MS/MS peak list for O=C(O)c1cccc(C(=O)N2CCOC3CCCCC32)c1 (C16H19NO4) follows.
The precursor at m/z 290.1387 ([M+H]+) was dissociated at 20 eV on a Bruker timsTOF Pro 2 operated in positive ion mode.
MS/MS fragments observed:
290.139 100
149.023 46
193.050 43
219.045 10
192.066 9
124.112 8
144.102 5
151.039 5
210.077 4
CCS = 168.7
